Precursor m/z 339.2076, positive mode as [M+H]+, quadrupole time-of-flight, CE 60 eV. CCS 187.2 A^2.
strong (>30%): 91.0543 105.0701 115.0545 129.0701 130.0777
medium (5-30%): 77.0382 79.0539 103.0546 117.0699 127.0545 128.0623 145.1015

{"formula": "C21H26N2O2", "groups": "secondary amine; benzene ring; pyridine", "smiles": "Cc1ccccc1C1CC(NCc2ccnc(OC3CCOC3)c2)C1", "name": "3-(2-methylphenyl)-N-{[2-(oxolan-3-yloxy)pyridin-4-yl]methyl}cyclobutan-1-amine"}
